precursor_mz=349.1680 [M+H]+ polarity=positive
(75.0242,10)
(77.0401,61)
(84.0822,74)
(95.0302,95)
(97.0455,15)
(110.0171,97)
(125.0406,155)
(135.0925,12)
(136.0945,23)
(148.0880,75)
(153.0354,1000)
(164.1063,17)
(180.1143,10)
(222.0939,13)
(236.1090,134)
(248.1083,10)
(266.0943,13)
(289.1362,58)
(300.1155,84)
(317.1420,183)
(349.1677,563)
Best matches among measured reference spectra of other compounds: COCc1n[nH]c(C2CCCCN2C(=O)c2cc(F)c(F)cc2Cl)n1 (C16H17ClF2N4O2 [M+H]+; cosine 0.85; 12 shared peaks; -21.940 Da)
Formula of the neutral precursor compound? C17H21FN4O3
MS2 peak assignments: 317.1420 C16H18FN4O2+; 236.1090 C13H15FNO2+; 153.0354 C8H6FO2+; 125.0406 C7H6FO+; 95.0302 C6H4F+
What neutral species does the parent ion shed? CH4O (methanol) to 317.1420
Elucidated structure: COCc1n[nH]c(C2CCCCN2C(=O)c2cccc(OC)c2F)n1
MS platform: Bruker timsTOF Pro 2
Energy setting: 20/40/60 eV combined
Collision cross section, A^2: 183.1
